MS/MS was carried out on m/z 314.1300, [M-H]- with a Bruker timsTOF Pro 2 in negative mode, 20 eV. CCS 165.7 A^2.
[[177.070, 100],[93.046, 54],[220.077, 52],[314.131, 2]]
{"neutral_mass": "315.1365", "formula": "C12H21N5O3S", "precursor_ion": "C12H20N5O3S-", "fragments": "220.077 C7H14N3O3S-, 177.070 C6H13N2O2S-, 93.046 C5H5N2-", "groups": "sulfonamide; urea; pyrazole", "smiles": "CC(NC(=O)N1CCCN(S(C)(=O)=O)CC1)c1cn[nH]c1"}
